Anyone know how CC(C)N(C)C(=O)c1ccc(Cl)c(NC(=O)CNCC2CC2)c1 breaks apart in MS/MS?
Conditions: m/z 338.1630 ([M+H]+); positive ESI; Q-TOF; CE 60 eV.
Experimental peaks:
+++, above 30% of base peak at m/z 128.0270, 154.0059, 126.0107, 92.0495, 93.0576.
++, 5-30% at m/z 90.0335, 147.0570, 175.0514, 185.0479, 167.0379, 84.0799, 119.0617.
+, below 5% at m/z 152.0126.
Ion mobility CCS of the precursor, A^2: 185.7
